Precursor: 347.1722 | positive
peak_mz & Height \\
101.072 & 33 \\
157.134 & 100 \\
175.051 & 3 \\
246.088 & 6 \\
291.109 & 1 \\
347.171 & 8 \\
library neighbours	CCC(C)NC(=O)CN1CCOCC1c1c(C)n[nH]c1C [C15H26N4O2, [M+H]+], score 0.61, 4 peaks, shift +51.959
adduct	[M+H]+
formula	C17H22N4O4
groups	amide; tertiary amine; benzene ring
smiles	CN(CC(=O)NC(C)(C)C)Cc1nc(-c2ccc3c(c2)OCO3)no1
name	2-({[3-(1,3-dioxaindan-5-yl)-1,2,4-oxadiazol-5-yl]methyl}(methyl)amino)-N-tert-butylacetamide
instrument	Bruker timsTOF Pro 2
collision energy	20 eV
ccs	185.9
